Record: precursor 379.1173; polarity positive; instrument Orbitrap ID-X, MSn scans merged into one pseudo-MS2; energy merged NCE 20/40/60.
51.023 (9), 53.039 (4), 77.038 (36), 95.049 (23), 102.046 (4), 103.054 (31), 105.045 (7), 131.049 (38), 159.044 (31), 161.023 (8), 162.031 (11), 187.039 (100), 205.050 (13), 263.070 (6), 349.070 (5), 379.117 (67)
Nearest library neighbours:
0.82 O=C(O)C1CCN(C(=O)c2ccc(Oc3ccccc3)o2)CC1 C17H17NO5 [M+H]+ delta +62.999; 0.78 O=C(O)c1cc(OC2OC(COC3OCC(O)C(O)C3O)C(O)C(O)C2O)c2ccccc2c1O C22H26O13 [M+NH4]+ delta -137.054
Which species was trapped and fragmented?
[M+H]+
Q: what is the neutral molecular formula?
C22H18O6
How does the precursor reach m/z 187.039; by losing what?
C11H12O3
Which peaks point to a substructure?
77.038 = phenyl
Hydrogen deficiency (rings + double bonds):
14
NP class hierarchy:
Shikimates and Phenylpropanoids / Isoflavonoids
Canonical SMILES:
COc1cc2c(cc1-c1coc3c4c(ccc3c1=O)OC(C)(C)C=C4)OCO2
Name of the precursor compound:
Jamaicin
Taxa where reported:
Piscidia piscipula, Millettia ferruginea, Millettia usaramensis, Millettia pachyloba, among others
